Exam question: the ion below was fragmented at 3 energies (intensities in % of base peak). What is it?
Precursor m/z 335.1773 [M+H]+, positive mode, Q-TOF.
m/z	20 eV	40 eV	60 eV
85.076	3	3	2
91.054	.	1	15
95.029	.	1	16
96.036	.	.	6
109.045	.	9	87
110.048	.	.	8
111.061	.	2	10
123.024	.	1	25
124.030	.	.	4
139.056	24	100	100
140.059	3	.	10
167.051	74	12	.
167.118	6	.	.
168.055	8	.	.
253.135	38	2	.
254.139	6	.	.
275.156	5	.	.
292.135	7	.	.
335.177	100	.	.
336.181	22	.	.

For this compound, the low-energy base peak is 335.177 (C18H24FN2O3+) and the high-energy base peak is 139.056 (C8H8FO+).
Q: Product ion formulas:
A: 253.135 C13H18FN2O2+, 167.051 C9H8FO2+, 139.056 C8H8FO+, 123.024 C7H4FO+, 111.061 C7H8F+, 109.045 C7H6F+, 95.029 C6H4F+, 91.054 C7H7+
Q: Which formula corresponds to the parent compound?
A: C18H23FN2O3
Q: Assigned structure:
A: COC(=O)C(c1ccc(F)cc1)N1CCN(C(=O)C2CCC2)CC1
